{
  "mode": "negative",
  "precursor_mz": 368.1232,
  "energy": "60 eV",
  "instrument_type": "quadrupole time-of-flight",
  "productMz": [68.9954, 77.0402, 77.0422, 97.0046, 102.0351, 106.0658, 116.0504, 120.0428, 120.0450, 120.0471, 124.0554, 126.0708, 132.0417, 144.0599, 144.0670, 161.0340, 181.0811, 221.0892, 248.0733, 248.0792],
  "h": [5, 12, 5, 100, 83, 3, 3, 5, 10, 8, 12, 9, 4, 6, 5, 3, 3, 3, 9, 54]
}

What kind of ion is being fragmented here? [M-H]-. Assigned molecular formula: C17H18F3N3O3. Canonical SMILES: c1(-c2ccccc2)nnc(OCC(=O)NC2CCCC(C(F)(F)F)C2)o1.
